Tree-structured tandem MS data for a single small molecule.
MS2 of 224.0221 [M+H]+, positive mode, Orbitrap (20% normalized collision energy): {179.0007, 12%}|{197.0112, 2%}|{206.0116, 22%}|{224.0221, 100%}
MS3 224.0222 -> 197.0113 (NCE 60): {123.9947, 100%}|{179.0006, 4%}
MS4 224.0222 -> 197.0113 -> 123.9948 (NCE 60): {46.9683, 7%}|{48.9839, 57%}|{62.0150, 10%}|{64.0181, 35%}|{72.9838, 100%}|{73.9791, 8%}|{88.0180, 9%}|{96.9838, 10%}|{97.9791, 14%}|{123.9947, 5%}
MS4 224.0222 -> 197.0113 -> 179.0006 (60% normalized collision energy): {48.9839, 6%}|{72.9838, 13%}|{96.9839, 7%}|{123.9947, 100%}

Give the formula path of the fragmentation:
C9H7ClN3O2+ -(CHN)-> C8H6ClN2O2+ -(H2O)-> C8H4ClN2O+
formula	C9H6ClN3O2
name	5-CHLORO-2-(1H-1,2,4-TRIAZOL-1-YL)BENZOIC ACID
smiles	O=C(O)c1cc(Cl)ccc1-n1cncn1
